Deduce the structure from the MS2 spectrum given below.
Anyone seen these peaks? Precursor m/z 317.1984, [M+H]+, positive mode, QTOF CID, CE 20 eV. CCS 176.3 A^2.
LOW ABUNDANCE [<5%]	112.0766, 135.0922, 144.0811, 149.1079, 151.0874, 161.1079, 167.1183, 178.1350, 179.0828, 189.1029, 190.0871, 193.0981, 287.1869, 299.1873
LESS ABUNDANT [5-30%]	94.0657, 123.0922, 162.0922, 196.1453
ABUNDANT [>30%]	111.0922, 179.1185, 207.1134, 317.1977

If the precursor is [M+H]+, then M = 317.1984 - 1.0073 = 316.1911 Da.
Candidates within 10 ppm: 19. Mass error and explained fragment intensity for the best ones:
C14H25FN4O3 +0.2 ppm, 53%
C8H26FN8O2P +3.4 ppm, 63%
C17H24N4O2 +3.8 ppm, 98%
C14H28N4O2S -6.9 ppm, 53%
C10H21FN10O +8.7 ppm, 58%
C17H24N4O2 is favoured by the fragmentation data (+3.8 ppm; RDBE 8).
Formulas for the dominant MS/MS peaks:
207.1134 C11H15N2O2+, loss of C6H10N2
196.1453 C10H18N3O+, loss of C7H7NO
179.1185 C10H15N2O+, loss of C7H10N2O
162.0922 C10H12NO+, loss of C7H13N3O
123.0922 C7H11N2+, loss of C10H14N2O2
111.0922 C6H11N2+, loss of C11H14N2O2
94.0657 C6H8N+, loss of C11H17N3O2
In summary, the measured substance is O=C(NC1CCOC1c1c(C)nn(C)c1C)C(C)n1cccc1, of composition C17H24N4O2.
